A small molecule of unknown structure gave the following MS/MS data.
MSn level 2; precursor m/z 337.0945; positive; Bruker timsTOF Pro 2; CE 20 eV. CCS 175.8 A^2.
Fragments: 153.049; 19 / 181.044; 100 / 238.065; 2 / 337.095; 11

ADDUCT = [M+H]+
FORMULA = C12H15F3N4O2S
GROUPS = amide, thioether, pyrimidine, trifluoromethyl
SMILES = O=C(CSc1nc(C)cc(C)n1)NCC(=O)NCC(F)(F)F
